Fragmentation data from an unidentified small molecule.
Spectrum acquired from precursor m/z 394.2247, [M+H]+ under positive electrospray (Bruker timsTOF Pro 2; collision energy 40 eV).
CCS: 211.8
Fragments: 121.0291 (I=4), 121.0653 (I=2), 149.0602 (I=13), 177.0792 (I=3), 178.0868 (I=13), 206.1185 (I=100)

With [M+H]+ as the ion type, we get M = 394.2247 - 1.0073 = 393.2174.
45 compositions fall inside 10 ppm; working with C22H27N5O2 (+2.4 ppm; RDBE 12).
Assign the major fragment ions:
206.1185 C12H16NO2+, loss of C10H12N4
178.0868 C10H12NO2+, loss of C12H16N4
149.0602 C9H9O2+, loss of C13H19N5
121.0291 C7H5O2+, loss of C15H23N5
Bond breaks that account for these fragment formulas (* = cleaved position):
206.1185 *CCN(C)C(=O)c1cccc(OCC)c1
178.0868 *N(C)C(=O)c1cccc(OCC)c1
149.0602 *C(=O)c1cccc(OCC)c1
121.0291 *Oc1cccc(C(*)=O)c1
Formula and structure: C22H27N5O2; CCOc1cccc(C(=O)N(C)CCN2CCN(c3ccc(C#N)nc3)CC2)c1
